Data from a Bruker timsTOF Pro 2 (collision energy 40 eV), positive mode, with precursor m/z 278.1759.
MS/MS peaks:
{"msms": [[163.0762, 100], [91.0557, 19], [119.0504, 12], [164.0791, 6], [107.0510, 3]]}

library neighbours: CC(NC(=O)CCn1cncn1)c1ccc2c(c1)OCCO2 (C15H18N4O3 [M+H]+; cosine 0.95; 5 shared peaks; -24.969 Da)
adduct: [M+H]+
neutral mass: 277.1678
formula: C16H23NO3
precursor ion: C16H24NO3+
fragments: 163.0762 C10H11O2+, 119.0504 C8H7O+, 107.0510 C7H7O+, 91.0557 C7H7+
smiles: c1(C(C)NC2CCC(O)CC2)ccc2c(c1)OCCO2
